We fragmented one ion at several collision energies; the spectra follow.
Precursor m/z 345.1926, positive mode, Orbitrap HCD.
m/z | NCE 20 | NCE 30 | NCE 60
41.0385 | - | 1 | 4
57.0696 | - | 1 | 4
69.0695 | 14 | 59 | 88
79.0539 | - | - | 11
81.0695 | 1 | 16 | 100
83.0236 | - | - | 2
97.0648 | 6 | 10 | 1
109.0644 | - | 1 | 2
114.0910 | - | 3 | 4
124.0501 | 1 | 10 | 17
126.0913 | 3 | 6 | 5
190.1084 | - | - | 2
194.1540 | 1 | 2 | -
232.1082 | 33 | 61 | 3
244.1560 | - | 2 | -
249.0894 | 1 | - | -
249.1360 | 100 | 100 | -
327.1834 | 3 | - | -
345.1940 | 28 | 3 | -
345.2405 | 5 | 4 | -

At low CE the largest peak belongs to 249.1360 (C12H17N4O2+); by high CE, 81.0695 (C6H9+) is largest.
ADDUCT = [M+H]+
FRAGMENTS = 249.1360 C12H17N4O2+; 232.1082 C12H14N3O2+; 124.0501 C5H6N3O+; 81.0695 C6H9+; 79.0539 C6H7+; 69.0695 C5H9+
FORMULA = C18H24N4O3
SMILES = Cc1nc(-c2noc(C3CCC(NC(=O)C4CCCC4)CC3)n2)co1
